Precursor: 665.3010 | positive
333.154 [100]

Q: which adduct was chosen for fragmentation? [2M+H]+
Enter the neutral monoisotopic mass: 332.1460
Molecular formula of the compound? C14H19F3N4O2
Instrument: Bruker timsTOF Pro 2
CE: 20 eV
Collision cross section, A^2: 244.5
